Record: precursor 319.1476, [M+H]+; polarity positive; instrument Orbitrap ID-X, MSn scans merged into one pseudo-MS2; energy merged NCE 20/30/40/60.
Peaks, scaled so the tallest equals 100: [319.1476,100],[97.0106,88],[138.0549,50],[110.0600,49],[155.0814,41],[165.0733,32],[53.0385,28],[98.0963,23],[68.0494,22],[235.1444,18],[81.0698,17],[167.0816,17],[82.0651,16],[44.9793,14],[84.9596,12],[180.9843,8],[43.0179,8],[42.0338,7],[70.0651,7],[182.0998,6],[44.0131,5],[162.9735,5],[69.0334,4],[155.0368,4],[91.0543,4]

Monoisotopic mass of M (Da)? 318.1402. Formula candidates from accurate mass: C17H22N2O2S (+0.4 ppm), C14H23FN2O3S (-3.2 ppm), C10H25ClFN4O2P (+4.9 ppm); 24 CHNOPSFCl formulas within 5 ppm. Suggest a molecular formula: C17H22N2O2S. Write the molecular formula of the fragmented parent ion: C17H23N2O2S+. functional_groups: amide; thiophene. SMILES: Cc1noc(C)c1CC(=O)NCC1(c2cccs2)CCCC1.
